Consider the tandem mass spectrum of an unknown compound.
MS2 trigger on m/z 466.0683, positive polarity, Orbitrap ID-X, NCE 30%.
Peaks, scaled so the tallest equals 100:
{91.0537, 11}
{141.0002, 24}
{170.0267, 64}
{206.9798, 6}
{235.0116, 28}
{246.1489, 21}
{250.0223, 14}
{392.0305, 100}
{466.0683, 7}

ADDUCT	[M+H]+
FORMULA	C21H24BrNO4S
SMILES	CCOC(=O)C1(Cc2ccccc2Br)CCN(S(=O)(=O)c2ccccc2)CC1
